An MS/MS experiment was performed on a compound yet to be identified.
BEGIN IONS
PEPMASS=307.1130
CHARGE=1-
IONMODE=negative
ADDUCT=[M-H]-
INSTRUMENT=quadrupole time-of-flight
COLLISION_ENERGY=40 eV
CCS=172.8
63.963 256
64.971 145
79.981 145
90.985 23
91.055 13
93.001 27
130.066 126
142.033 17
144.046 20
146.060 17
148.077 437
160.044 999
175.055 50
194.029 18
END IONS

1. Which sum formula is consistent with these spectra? C15H20N2O3S
2. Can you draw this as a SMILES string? CC(C)(C#N)CCS(=O)(=O)NC1c2ccccc2CC1O
3. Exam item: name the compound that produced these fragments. 3-cyano-N-[(1S,2R)-2-hydroxy-2,3-dihydro-1H-inden-1-yl]-3,3-dimethylpropane-1-sulfonamide
